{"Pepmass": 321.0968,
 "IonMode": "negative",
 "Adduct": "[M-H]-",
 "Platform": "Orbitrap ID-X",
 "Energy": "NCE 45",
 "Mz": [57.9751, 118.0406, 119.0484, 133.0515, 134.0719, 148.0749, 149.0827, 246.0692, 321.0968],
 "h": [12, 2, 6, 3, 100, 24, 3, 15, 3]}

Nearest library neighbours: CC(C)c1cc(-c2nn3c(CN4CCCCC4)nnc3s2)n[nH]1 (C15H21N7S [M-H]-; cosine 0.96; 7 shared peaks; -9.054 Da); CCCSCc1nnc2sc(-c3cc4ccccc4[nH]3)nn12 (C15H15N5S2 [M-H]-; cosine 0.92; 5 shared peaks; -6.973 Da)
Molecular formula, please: C13H18N6S2
Write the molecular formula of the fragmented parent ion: C13H17N6S2-
Structure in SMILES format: CCCSCc1nnc2sc(-c3cc(C(C)C)[nH]n3)nn12
